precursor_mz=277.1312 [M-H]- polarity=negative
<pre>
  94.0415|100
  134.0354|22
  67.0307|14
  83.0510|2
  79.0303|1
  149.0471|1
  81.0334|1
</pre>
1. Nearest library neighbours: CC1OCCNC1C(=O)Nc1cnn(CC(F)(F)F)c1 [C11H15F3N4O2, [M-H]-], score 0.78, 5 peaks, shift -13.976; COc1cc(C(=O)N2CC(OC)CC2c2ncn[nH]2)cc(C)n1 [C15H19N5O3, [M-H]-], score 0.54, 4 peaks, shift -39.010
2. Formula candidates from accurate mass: C13H18N4O3 (+2.1 ppm), C11H20F2N4S (+2.9 ppm), C11H23N2O4P (-3.8 ppm), C11H15FN8 (-6.8 ppm), C13H18F4N2 (-7.7 ppm); 12 CHNOPSFCl formulas within 10 ppm
3. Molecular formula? C13H18N4O3
4. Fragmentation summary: 134.0354 C6H4N3O-, 94.0415 C4H4N3-, 67.0307 C3H3N2-
5. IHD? 7
6. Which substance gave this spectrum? 2-(3-methoxy-2-oxoazepan-1-yl)-N-(pyrimidin-5-yl)acetamide
7. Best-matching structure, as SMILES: c1ncncc1NC(=O)CN1CCCCC(OC)C1=O
8. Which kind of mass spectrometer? Bruker timsTOF Pro 2
9. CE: 60 eV
10. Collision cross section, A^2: 166.8
